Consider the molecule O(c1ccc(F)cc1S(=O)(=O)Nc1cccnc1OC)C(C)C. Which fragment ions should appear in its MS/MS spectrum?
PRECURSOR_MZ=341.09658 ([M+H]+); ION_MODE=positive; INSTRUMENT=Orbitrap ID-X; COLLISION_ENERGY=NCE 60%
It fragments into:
54.03366,3.4
55.04147,4.3
79.04138,46.5 (C5H5N+)
93.02068,3.9 (C5H3NO+)
95.03631,12.9 (C5H5NO+)
95.06012,28.8 (C5H7N2+)
107.03633,36.9 (C6H5NO+)
110.04722,100.0 (C5H6N2O+)
123.05505,36.8 (C6H7N2O+)
124.06289,24.7 (C6H8N2O+)
125.07071,67.7 (C6H9N2O+)
140.03400,12.1
